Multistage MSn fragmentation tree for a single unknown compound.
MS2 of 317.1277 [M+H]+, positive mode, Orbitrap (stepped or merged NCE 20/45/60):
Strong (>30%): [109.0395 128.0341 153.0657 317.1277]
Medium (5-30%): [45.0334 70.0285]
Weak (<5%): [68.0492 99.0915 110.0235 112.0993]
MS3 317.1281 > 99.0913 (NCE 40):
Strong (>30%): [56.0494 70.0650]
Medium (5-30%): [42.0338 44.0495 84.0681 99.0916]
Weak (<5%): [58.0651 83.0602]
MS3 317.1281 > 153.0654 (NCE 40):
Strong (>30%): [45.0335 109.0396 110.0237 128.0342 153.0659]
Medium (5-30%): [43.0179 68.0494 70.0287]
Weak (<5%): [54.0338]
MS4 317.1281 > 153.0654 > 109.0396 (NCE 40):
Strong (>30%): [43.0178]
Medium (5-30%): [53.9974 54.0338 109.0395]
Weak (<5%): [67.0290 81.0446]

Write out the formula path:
C12H21N4O4S+ -(C7H10N2O4S)-> C5H11N2+
C12H21N4O4S+ -(C5H12N2O2S)-> C7H9N2O2+ -(C2H4O)-> C5H5N2O+
1. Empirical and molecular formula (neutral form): C12H20N4O4S
2. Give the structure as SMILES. Cc1cc(C(=O)NCCN2CCN(S(C)(=O)=O)CC2)no1
